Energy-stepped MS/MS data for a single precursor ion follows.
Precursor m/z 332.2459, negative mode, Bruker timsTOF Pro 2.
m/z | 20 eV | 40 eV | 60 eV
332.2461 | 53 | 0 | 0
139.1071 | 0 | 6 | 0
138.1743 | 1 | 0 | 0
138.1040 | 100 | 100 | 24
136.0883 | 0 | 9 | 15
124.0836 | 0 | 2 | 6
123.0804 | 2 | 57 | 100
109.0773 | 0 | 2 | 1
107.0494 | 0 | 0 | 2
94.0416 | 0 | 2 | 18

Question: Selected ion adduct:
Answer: [M-H]-
Question: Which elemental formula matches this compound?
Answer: C18H31N5O
Question: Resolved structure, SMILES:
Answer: CCCc1cc(NC(=O)NC2CCN(CC3CCCC3)C2)n(C)n1
